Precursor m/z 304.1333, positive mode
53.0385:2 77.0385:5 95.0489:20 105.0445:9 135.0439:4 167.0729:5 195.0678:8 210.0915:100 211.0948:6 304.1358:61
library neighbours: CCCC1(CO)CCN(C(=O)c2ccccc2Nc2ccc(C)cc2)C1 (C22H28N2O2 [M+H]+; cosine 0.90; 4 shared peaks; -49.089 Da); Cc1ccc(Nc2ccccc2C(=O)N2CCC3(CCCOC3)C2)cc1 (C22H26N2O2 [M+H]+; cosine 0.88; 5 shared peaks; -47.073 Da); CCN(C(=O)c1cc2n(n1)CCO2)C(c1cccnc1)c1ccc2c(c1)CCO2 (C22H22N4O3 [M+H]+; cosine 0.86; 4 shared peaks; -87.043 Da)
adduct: [M+H]+
neutral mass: 303.1259
formula: C20H17NO2
diagnostic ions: 77.0385 = phenyl
smiles: COc1ccc(C(=Nc2ccccc2)Oc2ccccc2)cc1
name: phenyl 4-methoxy-N-phenylbenzenecarboximidoate
instrument: Orbitrap ID-X
collision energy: NCE 20/45/60 merged
